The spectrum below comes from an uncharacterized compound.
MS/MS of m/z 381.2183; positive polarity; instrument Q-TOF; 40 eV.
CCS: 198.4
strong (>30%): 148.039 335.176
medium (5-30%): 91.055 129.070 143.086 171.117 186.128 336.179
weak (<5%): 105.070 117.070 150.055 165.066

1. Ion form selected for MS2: [M+H]+
2. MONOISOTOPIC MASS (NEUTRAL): 380.2100
3. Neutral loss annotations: C2H6O (ethanol) to 335.176
4. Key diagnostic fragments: 91.055 = benzyl/tropylium
5. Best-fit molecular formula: C23H28N2O3
6. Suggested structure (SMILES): CCOC(=O)c1[nH]c(C)c(C(=O)N2C3CCC2CC(c2ccccc2)C3)c1C
